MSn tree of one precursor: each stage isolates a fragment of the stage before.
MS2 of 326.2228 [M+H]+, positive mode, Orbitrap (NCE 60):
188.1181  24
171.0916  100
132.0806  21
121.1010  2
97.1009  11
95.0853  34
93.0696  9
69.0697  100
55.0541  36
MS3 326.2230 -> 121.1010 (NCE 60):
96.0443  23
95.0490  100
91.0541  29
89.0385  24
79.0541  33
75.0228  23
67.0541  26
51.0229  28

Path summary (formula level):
C20H28N3O+ -(C11H15N3O)-> C9H13+
Q: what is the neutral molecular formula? C20H27N3O. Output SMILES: N#CC1(c2ccccn2)CCN(C(=O)CC2CCCCC2C)CC1.
